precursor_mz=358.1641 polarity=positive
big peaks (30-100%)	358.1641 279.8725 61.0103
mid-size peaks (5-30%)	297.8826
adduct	[M+Na]+
neutral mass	335.1746
formula	C19H21N5O
instrument	Orbitrap ID-X
collision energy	merged NCE 20/45/60
